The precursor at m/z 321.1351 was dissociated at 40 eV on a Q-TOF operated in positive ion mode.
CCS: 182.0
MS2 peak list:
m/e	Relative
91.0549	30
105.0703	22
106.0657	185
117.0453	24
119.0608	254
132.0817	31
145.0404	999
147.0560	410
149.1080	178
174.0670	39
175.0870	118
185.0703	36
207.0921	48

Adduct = [M+H]+
Formula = C18H16N4O2
Smiles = O=C1NCCN(C(=O)c2c[nH]c3ncccc23)C1c1ccccc1
